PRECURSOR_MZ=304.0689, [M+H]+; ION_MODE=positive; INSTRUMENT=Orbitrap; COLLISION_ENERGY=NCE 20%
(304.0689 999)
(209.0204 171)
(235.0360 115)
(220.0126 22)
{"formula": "C13H13N5S2", "fragments": "235.0360 C11H11N2S2+, 209.0204 C9H9N2S2+", "groups": "thioether, benzene ring, thiazole", "smiles": "CSc1cccc2sc(N3CC(n4nccn4)C3)nc12"}
